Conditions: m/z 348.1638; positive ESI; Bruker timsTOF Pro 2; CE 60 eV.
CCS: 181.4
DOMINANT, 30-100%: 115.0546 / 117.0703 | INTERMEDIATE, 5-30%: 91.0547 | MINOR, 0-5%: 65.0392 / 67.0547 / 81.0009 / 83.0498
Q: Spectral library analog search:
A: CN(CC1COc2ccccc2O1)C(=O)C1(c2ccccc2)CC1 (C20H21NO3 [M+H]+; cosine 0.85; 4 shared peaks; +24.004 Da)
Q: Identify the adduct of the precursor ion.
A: [M+H]+
Q: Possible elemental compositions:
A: C15H24F2N3O2P (-2.6 ppm), C19H25NO3S (+2.9 ppm), C18H28Cl2FN (-5.1 ppm), C13H28Cl2FN3O2 (+6.5 ppm), C17H24F3NOS (+9.9 ppm); 49 CHNOPSFCl formulas within 10 ppm
Q: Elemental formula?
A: C19H25NO3S
Q: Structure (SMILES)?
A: CS(=O)(=O)CC1(CC(=O)N(C2CC2)C2Cc3ccccc3C2)CC1
